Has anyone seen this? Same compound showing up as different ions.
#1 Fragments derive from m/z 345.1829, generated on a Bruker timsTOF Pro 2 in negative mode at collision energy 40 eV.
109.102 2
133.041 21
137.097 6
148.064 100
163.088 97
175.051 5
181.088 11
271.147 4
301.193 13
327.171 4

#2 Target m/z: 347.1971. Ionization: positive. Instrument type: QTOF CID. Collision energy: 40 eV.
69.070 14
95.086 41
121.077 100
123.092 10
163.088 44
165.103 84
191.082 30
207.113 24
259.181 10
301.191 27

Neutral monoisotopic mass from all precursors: 346.1902 from 345.1829 as [M-H]-, 346.1898 from 347.1971 as [M+H]+.
Formula: C19H26N2O4
Fragments: from the [M+H]+ precursor, 191.082 C10H11N2O2+; 165.103 C9H13N2O+; 163.088 C9H11N2O+; 121.077 C7H9N2+; 95.086 C7H11+
Smiles: CC(=O)N(C)c1ccc(NC(=O)CC2(C(=O)O)CCCCCC2)cc1
Name: 1-({[4-(N-methylacetamido)phenyl]carbamoyl}methyl)cycloheptane-1-carboxylic acid
